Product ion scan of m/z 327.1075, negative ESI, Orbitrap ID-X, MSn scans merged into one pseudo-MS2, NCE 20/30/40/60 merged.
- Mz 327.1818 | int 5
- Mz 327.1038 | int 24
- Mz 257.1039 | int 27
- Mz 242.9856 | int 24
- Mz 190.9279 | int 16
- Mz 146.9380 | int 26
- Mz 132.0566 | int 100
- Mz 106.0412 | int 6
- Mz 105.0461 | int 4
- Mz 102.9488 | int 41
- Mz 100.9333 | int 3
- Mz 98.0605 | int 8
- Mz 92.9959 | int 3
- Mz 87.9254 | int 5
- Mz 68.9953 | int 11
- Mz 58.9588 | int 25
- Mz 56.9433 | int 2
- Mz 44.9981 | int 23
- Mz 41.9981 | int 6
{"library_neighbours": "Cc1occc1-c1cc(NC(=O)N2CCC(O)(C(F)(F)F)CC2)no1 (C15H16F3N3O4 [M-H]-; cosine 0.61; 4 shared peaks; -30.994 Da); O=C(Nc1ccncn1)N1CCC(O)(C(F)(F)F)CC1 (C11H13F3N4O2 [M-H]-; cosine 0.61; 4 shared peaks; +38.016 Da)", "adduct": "[M-H]-", "formula": "C14H15F3N4O2", "precursor_ion": "C14H14F3N4O2-", "fragments": "257.1039 C13H13N4O2-; 132.0566 C7H6N3-; 98.0605 C5H8NO-; 68.9953 CF3-; 41.9981 CNO-", "smiles": "O=C(Nc1ccn2ccnc2c1)N1CCC(O)(C(F)(F)F)CC1"}
